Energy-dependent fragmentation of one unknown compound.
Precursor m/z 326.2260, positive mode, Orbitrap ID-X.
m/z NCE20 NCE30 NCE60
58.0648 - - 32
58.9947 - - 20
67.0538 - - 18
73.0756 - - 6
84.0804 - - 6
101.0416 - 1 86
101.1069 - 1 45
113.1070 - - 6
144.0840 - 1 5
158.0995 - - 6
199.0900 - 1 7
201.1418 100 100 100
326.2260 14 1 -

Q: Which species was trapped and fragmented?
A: [M+H]+
Q: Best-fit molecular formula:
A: C17H31N3OS
Q: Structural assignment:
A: O=C(NC1CCCCC1)N1CCCN(C2CCSCC2)CC1
